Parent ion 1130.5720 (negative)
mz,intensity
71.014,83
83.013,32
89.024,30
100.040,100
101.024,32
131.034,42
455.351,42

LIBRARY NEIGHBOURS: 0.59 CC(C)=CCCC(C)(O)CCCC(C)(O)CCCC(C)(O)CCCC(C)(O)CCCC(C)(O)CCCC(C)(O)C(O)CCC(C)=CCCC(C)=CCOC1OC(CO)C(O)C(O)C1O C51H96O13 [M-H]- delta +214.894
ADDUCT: [M+HCOO]-
FORMULA: C54H87NO21
FRAGMENTS: 131.034 C5H7O4-; 101.024 C4H5O3-; 100.040 C4H6NO2-; 89.024 C3H5O3-; 83.013 C4H3O2-; 71.014 C3H3O2-
CLASS: Prenol lipids / Terpene glycosides
SMILES: CC(=O)NC1C(OC2CCC3(C)C(CCC4(C)C3CC=C3C5CC(C)(C)CCC5(C(=O)OC5OC(CO)C(O)C(O)C5O)CCC34C)C2(C)C)OC(COC2OCC(O)C(O)C2OC2OCC(O)C(O)C2O)C(O)C1O
INSTRUMENT: Orbitrap ID-X
COLLISION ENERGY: 60% (normalized)
